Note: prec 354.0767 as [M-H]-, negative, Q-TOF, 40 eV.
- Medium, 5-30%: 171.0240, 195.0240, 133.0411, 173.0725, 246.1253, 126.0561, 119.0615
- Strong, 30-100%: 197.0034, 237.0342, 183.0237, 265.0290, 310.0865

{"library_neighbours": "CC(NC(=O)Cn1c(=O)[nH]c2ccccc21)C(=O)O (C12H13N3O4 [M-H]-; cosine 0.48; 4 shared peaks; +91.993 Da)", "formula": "C14H17N3O6S", "smiles": "CN(CC(=O)O)C(=O)C1CC(=O)N(c2cccc(S(N)(=O)=O)c2)C1"}
